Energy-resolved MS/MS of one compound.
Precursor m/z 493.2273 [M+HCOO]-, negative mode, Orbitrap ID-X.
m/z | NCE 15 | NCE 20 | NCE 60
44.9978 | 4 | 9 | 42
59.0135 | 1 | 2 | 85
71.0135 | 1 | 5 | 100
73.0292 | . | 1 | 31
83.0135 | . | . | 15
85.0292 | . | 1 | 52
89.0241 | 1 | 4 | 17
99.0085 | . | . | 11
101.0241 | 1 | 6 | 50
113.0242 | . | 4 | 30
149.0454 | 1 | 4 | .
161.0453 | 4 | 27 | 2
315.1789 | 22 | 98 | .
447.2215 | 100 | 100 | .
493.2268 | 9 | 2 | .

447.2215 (C21H35O10-) rules the low-energy spectrum, and 71.0135 (C3H3O2-) rules the high-energy one.
fragments	447.2215 C21H35O10-; 161.0453 C6H9O5-; 113.0242 C5H5O3-; 101.0241 C4H5O3-; 99.0085 C4H3O3-; 89.0241 C3H5O3-; 85.0292 C4H5O2-; 83.0135 C4H3O2-
formula	C21H36O10
class	Fatty acyl glycosides
np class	Terpenoids / Monoterpenoids
smiles	C(C)(C=C)(CCC=C(C)C)OC1OC(COC2OCC(O)C(O)C2O)C(O)C(O)C1O
name	(R)-Linalyl beta-vicianoside
